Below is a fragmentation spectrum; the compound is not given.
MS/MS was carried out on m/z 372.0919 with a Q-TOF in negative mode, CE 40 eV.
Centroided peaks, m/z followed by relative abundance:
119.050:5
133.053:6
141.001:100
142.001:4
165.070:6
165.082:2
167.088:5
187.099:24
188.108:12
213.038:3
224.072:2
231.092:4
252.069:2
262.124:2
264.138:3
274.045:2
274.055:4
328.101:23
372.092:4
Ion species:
[M-H]-
Calculate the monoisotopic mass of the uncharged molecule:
373.0984
What's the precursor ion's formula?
C19H18NO5S-
Major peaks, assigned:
328.101 C18H18NO3S-; 188.108 C12H14NO-; 141.001 C6H5O2S-
m/z 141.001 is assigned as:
C6H5O2S-
What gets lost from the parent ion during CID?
CO2 (carbon dioxide) to 328.101
Elemental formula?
C19H19NO5S
How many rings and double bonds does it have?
11
Functional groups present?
carboxylic acid, amide, benzene ring, pyrrolidine
Structure, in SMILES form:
c1ccccc1S(=O)(=O)Cc1cccc(C(=O)N2CCC(C(=O)O)C2)c1
